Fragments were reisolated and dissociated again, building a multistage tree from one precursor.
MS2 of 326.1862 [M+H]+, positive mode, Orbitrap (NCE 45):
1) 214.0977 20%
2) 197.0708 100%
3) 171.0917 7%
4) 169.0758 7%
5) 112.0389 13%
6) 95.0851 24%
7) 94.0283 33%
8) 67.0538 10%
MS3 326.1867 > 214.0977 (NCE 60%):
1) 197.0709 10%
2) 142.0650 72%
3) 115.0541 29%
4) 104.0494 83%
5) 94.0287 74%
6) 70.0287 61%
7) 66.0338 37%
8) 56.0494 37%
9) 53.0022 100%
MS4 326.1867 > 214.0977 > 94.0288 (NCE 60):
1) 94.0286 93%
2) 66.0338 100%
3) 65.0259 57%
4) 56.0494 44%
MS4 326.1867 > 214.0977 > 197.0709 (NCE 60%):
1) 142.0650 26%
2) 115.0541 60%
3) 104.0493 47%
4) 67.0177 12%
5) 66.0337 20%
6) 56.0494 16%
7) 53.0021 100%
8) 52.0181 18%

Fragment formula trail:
C19H24N3O2+ -(C7H12O)-> C12H12N3O+ -(H3N)-> C12H9N2O+
Formula	C19H23N3O2
Smiles	Cc1nc(-c2ccccc2)ncc1C(=O)NC1CCC(CO)CC1
